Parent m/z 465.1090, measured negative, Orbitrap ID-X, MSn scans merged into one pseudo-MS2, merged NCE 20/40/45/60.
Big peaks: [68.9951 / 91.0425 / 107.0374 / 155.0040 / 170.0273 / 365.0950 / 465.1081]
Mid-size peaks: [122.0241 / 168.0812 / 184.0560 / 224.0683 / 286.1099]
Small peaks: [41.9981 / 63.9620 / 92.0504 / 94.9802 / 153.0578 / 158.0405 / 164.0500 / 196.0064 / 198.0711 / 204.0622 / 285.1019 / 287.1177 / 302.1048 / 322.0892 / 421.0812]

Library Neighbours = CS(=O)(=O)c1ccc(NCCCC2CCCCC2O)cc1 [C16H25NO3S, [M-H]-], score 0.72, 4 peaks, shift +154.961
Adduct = [M-H]-
Formula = C22H21F3N2O4S
Fragments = 224.0683 C12H9F3N-, 91.0425 C6H5N-, 68.9951 CF3-
Diagnostic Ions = 41.9981 = cyanate
Rdbe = 12
Name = Esaxerenone
Smiles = Cc1c(C(=O)Nc2ccc(S(C)(=O)=O)cc2)cn(CCO)c1-c1ccccc1C(F)(F)F
